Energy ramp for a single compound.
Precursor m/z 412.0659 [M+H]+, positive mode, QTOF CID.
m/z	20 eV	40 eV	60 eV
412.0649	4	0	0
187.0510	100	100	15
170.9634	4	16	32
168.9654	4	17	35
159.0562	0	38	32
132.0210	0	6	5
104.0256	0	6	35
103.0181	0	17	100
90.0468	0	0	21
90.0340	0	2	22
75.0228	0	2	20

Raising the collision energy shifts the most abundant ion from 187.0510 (C10H7N2O2+) to 103.0181 (C7H3O+).
FORMULA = C20H18BrN3O2
SMILES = Cc1noc(-c2ccc(C(=O)N(Cc3cccc(Br)c3)C3CC3)cc2)n1
